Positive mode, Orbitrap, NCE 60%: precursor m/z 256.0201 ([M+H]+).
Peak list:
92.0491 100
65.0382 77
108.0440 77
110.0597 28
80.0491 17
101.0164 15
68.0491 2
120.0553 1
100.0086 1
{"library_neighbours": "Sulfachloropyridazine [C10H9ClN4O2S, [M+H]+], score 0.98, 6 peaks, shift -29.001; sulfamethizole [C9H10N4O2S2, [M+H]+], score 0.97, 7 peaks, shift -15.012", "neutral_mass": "255.0136", "formula": "C9H9N3O2S2", "precursor_ion": "C9H10N3O2S2+", "fragments": "101.0164 C3H5N2S+, 92.0491 C6H6N+", "groups": "aniline nitrogen; sulfonamide; benzene ring; thiazole", "smiles": "c1csc(NS(=O)(=O)c2ccc(N)cc2)n1", "name": "sulfathiazole"}
